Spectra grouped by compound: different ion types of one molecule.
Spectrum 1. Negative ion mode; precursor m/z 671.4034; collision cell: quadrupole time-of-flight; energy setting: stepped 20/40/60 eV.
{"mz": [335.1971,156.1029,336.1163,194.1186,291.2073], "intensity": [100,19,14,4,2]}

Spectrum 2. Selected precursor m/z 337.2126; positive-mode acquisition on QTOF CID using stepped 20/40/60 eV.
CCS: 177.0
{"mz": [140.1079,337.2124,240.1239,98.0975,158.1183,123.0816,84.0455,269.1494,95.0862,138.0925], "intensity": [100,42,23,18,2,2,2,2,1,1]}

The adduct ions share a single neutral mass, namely 336.2053 from 671.4034 as [2M-H]-; 336.2053 from 337.2126 as [M+H]+.
FORMULA	C18H28N2O4
FRAGMENTS	from the [M+H]+ precursor, 240.1239 C12H18NO4+, 140.1079 C8H14NO+, 98.0975 C6H12N+
SMILES	O=C(O)CCC1CCCCN1C(=O)C1CC(=O)N(C2CCCC2)C1
